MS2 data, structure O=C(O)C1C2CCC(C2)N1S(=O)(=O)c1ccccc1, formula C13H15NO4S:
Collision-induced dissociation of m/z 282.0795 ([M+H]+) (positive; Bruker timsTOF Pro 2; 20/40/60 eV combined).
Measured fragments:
77.0388 (74)
79.0542 (2)
94.0655 (5)
96.0809 (4)
141.0008 (23)
170.0273 (8)
208.0431 (29)
236.0746 (100)
238.0705 (6)
282.0795 (2)
CCS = 153.0
